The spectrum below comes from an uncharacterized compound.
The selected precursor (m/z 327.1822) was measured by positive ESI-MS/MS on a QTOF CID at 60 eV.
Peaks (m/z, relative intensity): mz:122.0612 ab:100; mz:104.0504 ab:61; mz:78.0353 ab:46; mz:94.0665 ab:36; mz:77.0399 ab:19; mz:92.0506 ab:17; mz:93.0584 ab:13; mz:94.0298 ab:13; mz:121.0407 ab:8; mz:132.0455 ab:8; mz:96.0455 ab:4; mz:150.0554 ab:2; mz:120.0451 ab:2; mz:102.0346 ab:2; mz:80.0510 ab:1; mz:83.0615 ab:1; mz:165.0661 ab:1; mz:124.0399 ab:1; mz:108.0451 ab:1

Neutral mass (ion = [M+H]+): 327.1822 - 1.0073 = 326.1749 Da.
Elemental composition C18H22N4O2 (+2.0 ppm, RDBE 10), picked from 33 formulas within 10 ppm.
Proposed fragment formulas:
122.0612 C7H8NO+, loss of C11H15N3O
121.0407 C6H5N2O+, loss of C12H18N2O
104.0504 C7H6N+, loss of C11H17N3O2
94.0665 C6H8N+, loss of C12H15N3O2
94.0298 C5H4NO+, loss of C13H19N3O
93.0584 C6H7N+, loss of C12H16N3O2
92.0506 C6H6N+, loss of C12H17N3O2
78.0353 C5H4N+, loss of C13H19N3O2
77.0399 C6H5+, loss of C12H18N4O2
Product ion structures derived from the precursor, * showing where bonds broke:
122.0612 *c1ncccc1OCC
94.0665 *Cc1cccnc1
94.0298 *Oc1cccnc1*
93.0584 *Cc1cccnc1
Output: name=1-(3-ethoxypyridine-2-carbonyl)-4-[(pyridin-3-yl)methyl]piperazine; formula=C18H22N4O2; smiles=C(=O)(c1ncccc1OCC)N1CCN(Cc2cccnc2)CC1
